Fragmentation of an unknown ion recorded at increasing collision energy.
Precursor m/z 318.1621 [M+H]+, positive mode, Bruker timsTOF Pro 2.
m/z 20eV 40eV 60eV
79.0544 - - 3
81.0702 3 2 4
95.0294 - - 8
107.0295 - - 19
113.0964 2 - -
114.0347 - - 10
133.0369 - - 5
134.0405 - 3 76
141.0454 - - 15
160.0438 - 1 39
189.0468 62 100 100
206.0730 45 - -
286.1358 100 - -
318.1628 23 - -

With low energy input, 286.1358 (C16H17FN3O+) is the prominent product ion; with high energy input, 189.0468 (C10H6FN2O+) is.
Fragments	286.1358 C16H17FN3O+, 206.0730 C10H9FN3O+, 189.0468 C10H6FN2O+, 160.0438 C9H5FN2+
Formula	C17H20FN3O2
Smiles	COC1CCCCC1NC(=O)c1ccn(-c2cccc(F)c2)n1
